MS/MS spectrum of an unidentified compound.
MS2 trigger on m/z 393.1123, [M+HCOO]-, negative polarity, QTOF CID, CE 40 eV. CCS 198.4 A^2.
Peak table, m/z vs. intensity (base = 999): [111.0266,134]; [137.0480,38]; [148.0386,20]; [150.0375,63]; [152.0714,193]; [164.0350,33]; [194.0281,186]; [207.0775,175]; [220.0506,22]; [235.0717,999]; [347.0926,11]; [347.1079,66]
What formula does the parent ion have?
C18H21N2O6S-
Identify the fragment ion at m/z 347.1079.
C17H19N2O4S-
Neutral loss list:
CH2O2 (formic acid from the adduct) to 347.1079
Top-ranked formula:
C17H20N2O4S
Ring/double-bond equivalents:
9
2D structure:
COc1cc(NC(=O)CNC(=O)c2cc(C)c(C)s2)cc(OC)c1
